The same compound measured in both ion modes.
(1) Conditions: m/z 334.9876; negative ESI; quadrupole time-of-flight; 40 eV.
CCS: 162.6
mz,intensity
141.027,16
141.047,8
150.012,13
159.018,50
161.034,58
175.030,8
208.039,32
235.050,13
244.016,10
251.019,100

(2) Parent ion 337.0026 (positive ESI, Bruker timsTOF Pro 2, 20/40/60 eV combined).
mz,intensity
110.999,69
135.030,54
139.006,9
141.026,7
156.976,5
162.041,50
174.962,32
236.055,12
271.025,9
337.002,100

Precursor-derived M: 335.9949 from 334.9876 as [M-H]-; 335.9953 from 337.0026 as [M+H]+.
FORMULA	C12H8ClF3N2O2S
FRAGMENTS	from the [M-H]- precursor, 161.034 C6H4F3N2-, 159.018 C6H2F3N2-, 141.027 C6H3F2N2-
SMILES	O=S(=O)(Nc1cc(C(F)(F)F)ccn1)c1ccccc1Cl
